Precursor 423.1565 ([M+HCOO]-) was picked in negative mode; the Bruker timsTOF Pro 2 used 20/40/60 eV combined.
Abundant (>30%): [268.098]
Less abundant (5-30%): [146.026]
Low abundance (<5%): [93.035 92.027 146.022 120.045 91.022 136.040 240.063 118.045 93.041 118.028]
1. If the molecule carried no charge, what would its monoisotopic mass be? 378.1580
2. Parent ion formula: C23H23N2O6-
3. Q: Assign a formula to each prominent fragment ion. 268.098 C16H14NO3-, 146.026 C8H4NO2-, 93.035 C6H5O-, 92.027 C6H4O-
4. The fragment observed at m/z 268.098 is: C16H14NO3-
5. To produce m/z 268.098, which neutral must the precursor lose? C7H9NO3
6. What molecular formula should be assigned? C22H22N2O4
7. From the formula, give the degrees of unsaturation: 13
8. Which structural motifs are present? amide; benzene ring
9. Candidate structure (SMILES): o1nc(C)c(COc2cccc(C(=O)NC3CCOc4ccccc43)c2)c1C
10. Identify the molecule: N-(3,4-dihydro-2H-1-benzopyran-4-yl)-3-[(3,5-dimethyl-1,2-oxazol-4-yl)methoxy]benzamide
